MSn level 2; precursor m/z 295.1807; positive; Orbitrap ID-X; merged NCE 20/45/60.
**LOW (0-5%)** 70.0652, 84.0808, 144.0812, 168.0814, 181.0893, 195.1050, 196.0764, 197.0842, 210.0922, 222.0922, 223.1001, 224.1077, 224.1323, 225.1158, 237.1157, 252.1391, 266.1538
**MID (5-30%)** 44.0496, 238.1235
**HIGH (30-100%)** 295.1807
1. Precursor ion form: [M+H]+
2. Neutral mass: 294.1732
3. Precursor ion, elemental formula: C19H23N2O+
4. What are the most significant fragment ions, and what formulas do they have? 238.1235 C16H16NO+, 223.1001 C15H13NO+, 197.0842 C13H11NO+, 144.0812 C10H10N+, 84.0808 C5H10N+, 70.0652 C4H8N+, 44.0496 C2H6N+
5. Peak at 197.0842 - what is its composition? C13H11NO+
6. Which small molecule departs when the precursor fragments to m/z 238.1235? C3H7N
7. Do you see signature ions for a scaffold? 84.0808 = tetrahydropyridinium (piperidine type)
8. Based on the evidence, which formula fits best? C19H22N2O
9. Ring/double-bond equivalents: 10
10. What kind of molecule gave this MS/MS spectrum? Eburnan-type alkaloids
11. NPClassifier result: Alkaloids; Tryptophan alkaloids
12. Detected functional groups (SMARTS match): tertiary amine, benzene ring, indole, piperidine
13. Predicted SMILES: CCC12CCCN3CCc4c(n(c5ccccc45)C(=O)C1)C32
14. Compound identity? eburnamonine
